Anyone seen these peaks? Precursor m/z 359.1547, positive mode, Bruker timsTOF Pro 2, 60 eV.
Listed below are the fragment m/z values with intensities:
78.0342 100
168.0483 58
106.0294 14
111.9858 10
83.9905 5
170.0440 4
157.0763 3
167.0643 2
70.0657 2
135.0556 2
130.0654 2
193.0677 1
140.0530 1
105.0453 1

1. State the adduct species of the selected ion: [M+H]+
2. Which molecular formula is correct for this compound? C18H22N4O2S
3. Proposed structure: C1CC(NC(=O)c2csc(C(C)(C)C)n2)CN1C(=O)c1ccccn1
